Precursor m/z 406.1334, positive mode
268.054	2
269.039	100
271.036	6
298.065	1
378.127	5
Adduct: [M+H]+
Neutral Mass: 405.1259
Formula: C21H19N5O2S
Precursor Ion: C21H20N5O2S+
Smiles: n12cc(Cc3ccccc3)sc1ncc(C(=O)NCCC1(CCC#C)N=N1)c2=O
Instrument: Bruker timsTOF Pro 2
Collision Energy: 20 eV
Ccs: 199.5
